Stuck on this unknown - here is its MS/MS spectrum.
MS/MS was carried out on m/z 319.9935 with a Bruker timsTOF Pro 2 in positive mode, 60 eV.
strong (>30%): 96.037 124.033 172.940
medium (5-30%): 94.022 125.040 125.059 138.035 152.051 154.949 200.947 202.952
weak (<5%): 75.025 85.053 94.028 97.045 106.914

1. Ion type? [M+H]+
2. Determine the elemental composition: C11H11BrFNO4
3. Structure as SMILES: O=C(O)CCNC(=O)COc1ccc(F)cc1Br
4. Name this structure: 3-[2-(2-bromo-4-fluorophenoxy)acetamido]propanoic acid
